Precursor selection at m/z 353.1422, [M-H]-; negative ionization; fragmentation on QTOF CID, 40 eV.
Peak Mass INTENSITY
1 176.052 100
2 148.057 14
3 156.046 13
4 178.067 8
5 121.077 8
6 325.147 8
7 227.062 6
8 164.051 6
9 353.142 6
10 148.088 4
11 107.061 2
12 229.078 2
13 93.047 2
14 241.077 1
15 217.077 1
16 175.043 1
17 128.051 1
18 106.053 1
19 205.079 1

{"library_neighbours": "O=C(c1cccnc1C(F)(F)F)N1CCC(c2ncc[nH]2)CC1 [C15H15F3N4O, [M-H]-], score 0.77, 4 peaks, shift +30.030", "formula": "C19H19FN4O2", "fragments": "325.147 C18H18FN4O-; 178.067 C10H9FNO-; 176.052 C10H7FNO-; 164.051 C9H7FNO-; 156.046 C10H6NO-; 148.088 C8H10N3-; 148.057 C9H7FN-; 121.077 C7H9N2-", "smiles": "Cc1cc(F)c2nc(O)cc(C(=O)N3CCC(c4ccn[nH]4)CC3)c2c1"}
